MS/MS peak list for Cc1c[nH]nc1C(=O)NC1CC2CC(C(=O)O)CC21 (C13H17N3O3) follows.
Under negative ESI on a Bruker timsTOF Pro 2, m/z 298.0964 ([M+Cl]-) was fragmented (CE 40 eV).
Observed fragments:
- 244.1099|1.000 <C13H14N3O2->
- 150.0668|0.294 <C7H8N3O->
- 81.0461|0.252 <C4H5N2->
- 124.0511|0.230 <C5H6N3O->
- 173.1085|0.153
- 118.0650|0.059 <C8H8N->
- 200.1196|0.042 <C12H14N3->
- 119.0502|0.041 <C8H7O->
